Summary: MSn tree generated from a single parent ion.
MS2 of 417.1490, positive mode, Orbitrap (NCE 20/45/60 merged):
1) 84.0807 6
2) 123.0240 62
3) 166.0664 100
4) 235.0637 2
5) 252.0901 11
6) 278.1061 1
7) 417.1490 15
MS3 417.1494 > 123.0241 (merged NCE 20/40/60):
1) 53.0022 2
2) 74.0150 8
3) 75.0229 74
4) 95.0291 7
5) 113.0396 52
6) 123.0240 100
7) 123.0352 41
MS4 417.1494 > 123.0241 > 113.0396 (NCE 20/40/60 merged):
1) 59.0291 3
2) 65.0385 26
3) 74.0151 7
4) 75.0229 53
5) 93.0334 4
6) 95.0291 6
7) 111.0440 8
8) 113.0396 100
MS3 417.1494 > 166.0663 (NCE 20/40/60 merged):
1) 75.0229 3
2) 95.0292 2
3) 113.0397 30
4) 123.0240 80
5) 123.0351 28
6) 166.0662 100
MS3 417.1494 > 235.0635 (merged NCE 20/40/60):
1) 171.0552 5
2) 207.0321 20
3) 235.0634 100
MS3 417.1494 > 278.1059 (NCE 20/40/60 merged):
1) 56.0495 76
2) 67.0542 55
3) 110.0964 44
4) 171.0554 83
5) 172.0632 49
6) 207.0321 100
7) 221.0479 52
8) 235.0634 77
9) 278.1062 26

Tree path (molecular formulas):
C21H23ClFN4O2+ -(C14H19ClN4O)-> C7H4FO+
C21H23ClFN4O2+ -(C12H14ClN3O)-> C9H9FNO+
C21H23ClFN4O2+ -(C9H11FN2O)-> C12H12ClN2O+
C21H23ClFN4O2+ -(C7H6FNO)-> C14H17ClN3O+
adduct: [M+H]+
formula: C21H22ClFN4O2
class: Benzenoids > Benzene and substituted derivatives > Benzoic acids and derivatives
name: Halopemide
smiles: O=C(NCCN1CCC(n2c(=O)[nH]c3cc(Cl)ccc32)CC1)c1ccc(F)cc1
